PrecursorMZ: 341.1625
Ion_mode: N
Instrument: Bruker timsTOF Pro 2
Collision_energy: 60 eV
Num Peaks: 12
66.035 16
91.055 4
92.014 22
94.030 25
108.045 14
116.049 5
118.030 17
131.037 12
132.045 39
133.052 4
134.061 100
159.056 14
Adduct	[M-H]-
Neutral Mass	342.1692
Candidate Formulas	C18H22N4O3 (+1.7 ppm), C15H29ClF2N2S (-3.0 ppm), C18H30O2S2 (+3.1 ppm); 47 CHNOPSFCl formulas within 10 ppm
Formula	C18H22N4O3
Groups	amide; pyridine; pyrazole
Name	rac-6-cyclopropyl-2-hydroxy-N-{[(2R,3S)-2-(1-methyl-1H-pyrazol-4-yl)oxolan-3-yl]methyl}pyridine-3-carboxamide
Smiles	n1(C)cc(C2OCCC2CNC(=O)c2ccc(C3CC3)nc2O)cn1
